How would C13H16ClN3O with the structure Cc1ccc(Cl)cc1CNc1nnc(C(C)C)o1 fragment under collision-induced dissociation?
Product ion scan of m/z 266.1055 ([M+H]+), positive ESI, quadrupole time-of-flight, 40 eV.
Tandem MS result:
139.0318  100 <C8H8Cl+>, 104.0625  8 <C8H8+>, 103.0552  21 <C8H7+>, 77.0393  6 <C6H5+>
CCS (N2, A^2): 161.4
